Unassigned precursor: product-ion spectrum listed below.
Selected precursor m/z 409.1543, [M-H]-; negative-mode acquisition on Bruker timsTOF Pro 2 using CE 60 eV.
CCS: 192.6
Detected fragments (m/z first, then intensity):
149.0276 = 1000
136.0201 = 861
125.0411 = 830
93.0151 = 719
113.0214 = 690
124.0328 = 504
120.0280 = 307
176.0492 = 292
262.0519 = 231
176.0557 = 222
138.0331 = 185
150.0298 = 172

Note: [M-H]- assumed; M = 409.1543 + 1.0073 = 410.1616 Da.
10 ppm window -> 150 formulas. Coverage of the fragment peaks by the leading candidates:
C21H22F4N2O2 -0.4 ppm, 100%
C15H24F2N4O7 +0.7 ppm, 96%
C24H21F3N2O +2.4 ppm, 96%
Final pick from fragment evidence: C21H22F4N2O2, at -0.4 ppm, RDBE 10.
Product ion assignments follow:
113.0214 C6H3F2-, loss of C15H18F2N2O2
93.0151 C6H2F-, loss of C15H19F3N2O2
On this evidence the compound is N,N'-bis[(2,4-difluorophenyl)methyl]-2,2-dimethylpentanediamide (C21H22F4N2O2), SMILES CC(C)(CCC(=O)NCc1ccc(F)cc1F)C(=O)NCc1ccc(F)cc1F.
